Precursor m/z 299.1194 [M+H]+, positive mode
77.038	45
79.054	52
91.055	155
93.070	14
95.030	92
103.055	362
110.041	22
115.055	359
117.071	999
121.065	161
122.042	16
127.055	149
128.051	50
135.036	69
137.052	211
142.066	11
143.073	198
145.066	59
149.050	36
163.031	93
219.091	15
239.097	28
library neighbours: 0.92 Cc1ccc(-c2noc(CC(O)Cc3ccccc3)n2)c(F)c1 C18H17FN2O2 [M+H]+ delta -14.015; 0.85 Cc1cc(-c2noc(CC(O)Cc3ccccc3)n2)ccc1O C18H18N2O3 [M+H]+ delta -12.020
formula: C17H15FN2O2
rdbe: 11
groups: alcohol; benzene ring; aryl fluoride
smiles: OC(Cc1ccccc1)Cc1nc(-c2ccc(F)cc2)no1
instrument: Bruker timsTOF Pro 2
collision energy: 40 eV
ccs: 163.0
